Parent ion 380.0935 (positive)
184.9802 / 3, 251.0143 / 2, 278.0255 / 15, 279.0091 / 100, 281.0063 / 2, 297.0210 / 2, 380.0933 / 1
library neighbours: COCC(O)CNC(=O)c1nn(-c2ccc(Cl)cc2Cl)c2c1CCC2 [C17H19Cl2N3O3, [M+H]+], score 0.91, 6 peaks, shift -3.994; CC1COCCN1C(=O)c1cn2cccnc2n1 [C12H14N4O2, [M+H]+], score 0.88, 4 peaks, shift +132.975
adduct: [M+H]+
formula: C18H19Cl2N3O2
precursor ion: C18H20Cl2N3O2+
fragments: 279.0091 C13H9Cl2N2O+; 278.0255 C13H10Cl2N3+
groups: amide, benzene ring, pyrazole, aryl chloride
smiles: O=C(NC1CCCOC1)c1nn(-c2ccc(Cl)cc2Cl)c2c1CCC2
instrument: Bruker timsTOF Pro 2
collision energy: 40 eV
ccs: 192.4
